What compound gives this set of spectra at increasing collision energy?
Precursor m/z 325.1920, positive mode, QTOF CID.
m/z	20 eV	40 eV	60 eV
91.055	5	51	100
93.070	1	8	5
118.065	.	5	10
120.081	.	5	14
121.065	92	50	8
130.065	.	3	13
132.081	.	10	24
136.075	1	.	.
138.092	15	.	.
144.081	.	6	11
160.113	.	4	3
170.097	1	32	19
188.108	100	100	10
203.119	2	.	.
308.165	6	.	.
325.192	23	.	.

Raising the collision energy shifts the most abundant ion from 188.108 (C12H14NO+) to 91.055 (C7H7+).
Adduct: [M+H]+. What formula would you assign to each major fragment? 188.108 C12H14NO+; 170.097 C12H12N+; 144.081 C10H10N+; 138.092 C8H12NO+; 132.081 C9H10N+; 130.065 C9H8N+; 121.065 C8H9O+; 120.081 C8H10N+. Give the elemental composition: C20H24N2O2. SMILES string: COc1ccccc1CNC(C)c1cccc(N2CCCC2=O)c1.
